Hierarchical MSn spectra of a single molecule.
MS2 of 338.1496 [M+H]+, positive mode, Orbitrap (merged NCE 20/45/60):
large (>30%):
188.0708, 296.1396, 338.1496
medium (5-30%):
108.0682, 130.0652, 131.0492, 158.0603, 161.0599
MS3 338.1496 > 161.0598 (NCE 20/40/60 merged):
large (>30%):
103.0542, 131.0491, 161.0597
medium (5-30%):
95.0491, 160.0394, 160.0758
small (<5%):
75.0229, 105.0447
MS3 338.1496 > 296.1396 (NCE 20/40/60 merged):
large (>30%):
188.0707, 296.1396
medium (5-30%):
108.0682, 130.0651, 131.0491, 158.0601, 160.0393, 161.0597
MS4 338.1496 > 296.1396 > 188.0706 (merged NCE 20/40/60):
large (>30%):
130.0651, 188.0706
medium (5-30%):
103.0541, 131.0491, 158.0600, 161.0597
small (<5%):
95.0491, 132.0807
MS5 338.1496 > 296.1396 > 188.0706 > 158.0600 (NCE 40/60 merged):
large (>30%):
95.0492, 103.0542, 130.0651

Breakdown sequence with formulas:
C19H20N3O3+ -(C9H11N3O)-> C10H9O2+
C19H20N3O3+ -(C2H2O)-> C17H18N3O2+ -(C6H8N2)-> C11H10NO2+ -(CH2O)-> C10H8NO+
FORMULA: C19H19N3O3
SMILES: CC(=O)N1N=C(c2ccc(N)cc2)c2cc3c(cc2CC1C)OCO3
NAME: Talampanel
